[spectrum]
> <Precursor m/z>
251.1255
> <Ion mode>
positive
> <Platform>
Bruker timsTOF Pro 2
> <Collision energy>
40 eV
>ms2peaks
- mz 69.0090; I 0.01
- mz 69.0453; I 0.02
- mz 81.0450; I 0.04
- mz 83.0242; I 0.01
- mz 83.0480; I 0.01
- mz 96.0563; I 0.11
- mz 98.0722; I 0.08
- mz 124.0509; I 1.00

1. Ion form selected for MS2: [M+H]+
2. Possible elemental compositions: C12H17F3O2 (+0.6 ppm), C10H14N6O2 (+1.6 ppm), C15H19FS (-3.7 ppm), C15H16F2O (+5.2 ppm), C14H18O4 (-9.1 ppm); 14 CHNOPSFCl formulas within 10 ppm
3. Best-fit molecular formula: C10H14N6O2
4. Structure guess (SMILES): Cc1noc(C(C)NC(=O)Nc2ccnn2C)n1
